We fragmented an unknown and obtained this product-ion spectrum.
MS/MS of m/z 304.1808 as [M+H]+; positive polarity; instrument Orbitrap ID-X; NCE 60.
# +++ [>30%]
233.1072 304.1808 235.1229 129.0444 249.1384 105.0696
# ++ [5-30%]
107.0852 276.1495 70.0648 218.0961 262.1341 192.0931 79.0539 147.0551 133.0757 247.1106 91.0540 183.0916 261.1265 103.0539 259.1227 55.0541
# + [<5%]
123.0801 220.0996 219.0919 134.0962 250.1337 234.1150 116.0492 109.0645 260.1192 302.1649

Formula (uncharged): C20H21N3. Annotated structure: Cc1ccc(-c2nnc(N3CCCC3)c3ccccc23)cc1C. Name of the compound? 1-(3,4-dimethylphenyl)-4-(1-pyrrolidinyl)phthalazine.
